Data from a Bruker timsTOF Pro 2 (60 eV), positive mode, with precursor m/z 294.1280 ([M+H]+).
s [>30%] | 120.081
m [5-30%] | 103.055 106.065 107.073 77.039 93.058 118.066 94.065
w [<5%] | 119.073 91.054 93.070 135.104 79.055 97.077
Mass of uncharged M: 293.1198. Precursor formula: C14H20N3O2S+. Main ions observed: 120.081 C8H10N+, 118.066 C8H8N+, 103.055 C8H7+, 93.058 C6H7N+, 77.039 C6H5+. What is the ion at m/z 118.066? C8H8N+. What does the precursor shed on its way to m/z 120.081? C6H10N2O2S. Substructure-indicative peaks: 91.054 = benzyl/tropylium, 77.039 = phenyl. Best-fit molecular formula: C14H19N3O2S. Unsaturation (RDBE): 7. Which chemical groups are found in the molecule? aniline nitrogen, sulfonamide, benzene ring, imidazole. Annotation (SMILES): Cc1nc(S(=O)(=O)Nc2cccc(C(C)C)c2)cn1C. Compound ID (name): 1,2-dimethyl-N-[3-(propan-2-yl)phenyl]-1H-imidazole-4-sulfonamide.
